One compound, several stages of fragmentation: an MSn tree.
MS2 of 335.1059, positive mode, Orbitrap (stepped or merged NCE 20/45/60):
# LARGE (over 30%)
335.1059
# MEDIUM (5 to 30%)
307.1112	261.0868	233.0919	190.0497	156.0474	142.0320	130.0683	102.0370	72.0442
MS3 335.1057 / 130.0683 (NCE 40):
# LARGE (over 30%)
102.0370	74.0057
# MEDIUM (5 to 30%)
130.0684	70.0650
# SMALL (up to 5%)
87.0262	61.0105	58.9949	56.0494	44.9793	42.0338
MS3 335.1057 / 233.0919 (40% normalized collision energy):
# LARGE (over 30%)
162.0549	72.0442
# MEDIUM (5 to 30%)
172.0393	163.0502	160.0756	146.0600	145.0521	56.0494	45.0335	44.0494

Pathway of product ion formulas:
C16H19N2O4S+, minus C10H7NO4 gives C6H12NS+
C16H19N2O4S+, minus C4H6OS gives C12H13N2O3+
Question: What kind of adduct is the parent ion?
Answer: [M+H]+
Question: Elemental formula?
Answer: C16H18N2O4S
Question: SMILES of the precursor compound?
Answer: COC(=O)c1ccc(N2C(=O)CC(N3CCSCC3)C2=O)cc1
